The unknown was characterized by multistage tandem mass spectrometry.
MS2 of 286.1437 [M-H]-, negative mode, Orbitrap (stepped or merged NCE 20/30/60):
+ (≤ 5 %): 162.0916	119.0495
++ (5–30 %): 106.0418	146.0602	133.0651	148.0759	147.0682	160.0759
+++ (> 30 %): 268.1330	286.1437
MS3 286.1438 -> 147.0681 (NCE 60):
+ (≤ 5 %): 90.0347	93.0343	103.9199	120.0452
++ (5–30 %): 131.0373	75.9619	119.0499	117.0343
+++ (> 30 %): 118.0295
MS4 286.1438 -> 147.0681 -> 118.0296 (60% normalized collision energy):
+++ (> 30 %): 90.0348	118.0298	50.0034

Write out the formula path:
C17H20NO3- -(C8H11O2)-> C9H9NO- -(C2H5)-> C7H4NO-
FORMULA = C17H21NO3
CLASS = Benzenoids > Benzene and substituted derivatives > Phenethylamines
NAME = ritodrine
SMILES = CC(NCCc1ccc(O)cc1)C(O)c1ccc(O)cc1
